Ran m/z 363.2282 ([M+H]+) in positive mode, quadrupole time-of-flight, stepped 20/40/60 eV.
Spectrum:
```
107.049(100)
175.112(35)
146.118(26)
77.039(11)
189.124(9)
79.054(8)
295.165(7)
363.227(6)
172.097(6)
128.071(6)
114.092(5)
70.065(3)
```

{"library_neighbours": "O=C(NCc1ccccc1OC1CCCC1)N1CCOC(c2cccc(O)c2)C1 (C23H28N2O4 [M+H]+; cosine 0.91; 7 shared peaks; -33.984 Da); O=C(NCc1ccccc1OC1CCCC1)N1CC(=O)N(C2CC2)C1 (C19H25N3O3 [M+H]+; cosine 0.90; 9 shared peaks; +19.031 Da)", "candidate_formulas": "C13H30N8O2S (-0.9 ppm), C20H30N2O4 (+1.0 ppm), C15H31ClN6O2 (+3.4 ppm), C13H27FN8O3 (+5.3 ppm), C16H26N8O2 (+8.4 ppm); 31 CHNOPSFCl formulas within 10 ppm", "formula": "C20H30N2O4", "fragments": "189.124 C8H17N2O3+; 175.112 C12H15O+; 146.118 C7H16NO2+; 107.049 C7H7O+; 77.039 C6H5+", "smiles": "COCC1CN(C(=O)NCc2ccccc2OC2CCCC2)CC(C)O1"}
